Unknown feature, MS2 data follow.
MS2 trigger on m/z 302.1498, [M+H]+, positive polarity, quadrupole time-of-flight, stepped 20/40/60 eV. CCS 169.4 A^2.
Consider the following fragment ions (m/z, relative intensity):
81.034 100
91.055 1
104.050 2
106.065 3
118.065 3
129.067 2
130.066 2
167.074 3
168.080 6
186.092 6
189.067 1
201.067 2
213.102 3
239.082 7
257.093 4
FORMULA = C16H19N3O3
SMILES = CCNC(=O)NC(=O)CN(Cc1ccco1)c1ccccc1
NAME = 3-ethyl-1-(2-{[(furan-2-yl)methyl](phenyl)amino}acetyl)urea
